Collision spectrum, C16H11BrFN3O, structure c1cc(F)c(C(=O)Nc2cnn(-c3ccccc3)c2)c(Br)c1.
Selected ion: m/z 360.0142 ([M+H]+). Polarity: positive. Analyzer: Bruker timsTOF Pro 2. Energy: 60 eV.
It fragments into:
> 200.9352 100
> 172.9403 82
> 94.0219 20
> 122.0168 4
> 152.9349 3
CCS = 177.4
